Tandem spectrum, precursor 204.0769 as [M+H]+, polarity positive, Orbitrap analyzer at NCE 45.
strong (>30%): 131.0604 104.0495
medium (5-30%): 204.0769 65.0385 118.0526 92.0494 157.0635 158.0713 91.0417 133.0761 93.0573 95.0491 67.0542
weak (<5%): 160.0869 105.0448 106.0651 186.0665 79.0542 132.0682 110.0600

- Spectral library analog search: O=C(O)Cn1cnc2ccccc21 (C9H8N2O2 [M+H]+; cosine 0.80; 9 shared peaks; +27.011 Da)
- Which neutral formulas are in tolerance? C10H9N3O2 (+0.7 ppm), C7H13ClF3N (+3.8 ppm), C5H12F3N3S (-3.8 ppm), C7H10FN3O3 (-4.9 ppm); 5 CHNOPSFCl formulas within 5 ppm
- Which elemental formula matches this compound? C10H9N3O2
- Total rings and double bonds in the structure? 8
- Contained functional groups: carboxylic acid; pyrazole; pyrimidine
- Candidate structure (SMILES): C1CC1c1ccnc2cc(C(=O)O)nn12
